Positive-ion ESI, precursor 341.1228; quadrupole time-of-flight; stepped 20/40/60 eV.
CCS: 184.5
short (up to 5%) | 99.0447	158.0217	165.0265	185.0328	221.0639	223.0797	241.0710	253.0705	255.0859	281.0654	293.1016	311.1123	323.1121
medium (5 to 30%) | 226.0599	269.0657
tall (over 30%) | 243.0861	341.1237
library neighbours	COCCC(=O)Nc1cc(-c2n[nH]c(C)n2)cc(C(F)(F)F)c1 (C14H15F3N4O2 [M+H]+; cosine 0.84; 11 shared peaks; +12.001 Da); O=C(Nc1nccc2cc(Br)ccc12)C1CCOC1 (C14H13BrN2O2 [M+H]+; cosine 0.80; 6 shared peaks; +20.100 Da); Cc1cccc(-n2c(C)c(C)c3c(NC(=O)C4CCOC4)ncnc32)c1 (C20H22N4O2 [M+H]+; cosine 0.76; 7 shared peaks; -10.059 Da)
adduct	[M+H]+
candidate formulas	C15H15F3N4O2 (+2.4 ppm), C17H16N4O4 (-4.8 ppm), C18H14F2N4O (+5.8 ppm), C8H12F4N10O (+6.9 ppm); 76 CHNOPSFCl formulas within 10 ppm
formula	C15H15F3N4O2
precursor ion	C15H16F3N4O2+
fragments	269.0657 C11H8F3N4O+; 243.0861 C10H10F3N4+; 226.0599 C12H8N3O2+
rdbe	9
smiles	Cc1nc(-c2cc(NC(=O)C3CCOC3)cc(C(F)(F)F)c2)n[nH]1
